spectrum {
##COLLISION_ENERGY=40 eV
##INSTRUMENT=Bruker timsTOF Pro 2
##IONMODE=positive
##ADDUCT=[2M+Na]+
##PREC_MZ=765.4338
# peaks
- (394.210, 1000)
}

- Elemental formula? C21H29N3O3
- Annotated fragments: 394.210 C21H29N3NaO3+
